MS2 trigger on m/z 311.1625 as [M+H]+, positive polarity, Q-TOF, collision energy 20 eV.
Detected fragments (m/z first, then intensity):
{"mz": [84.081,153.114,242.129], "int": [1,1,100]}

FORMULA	C16H18N6O
GROUPS	amide; benzene ring; pyrrolidine; pyrazole
SMILES	O=C(Cc1ccc2[nH]ncc2c1)N1CCCC1Cn1ccnn1
NAME	2-(1H-indazol-5-yl)-1-[(2S)-2-[(1H-1,2,3-triazol-1-yl)methyl]pyrrolidin-1-yl]ethan-1-one
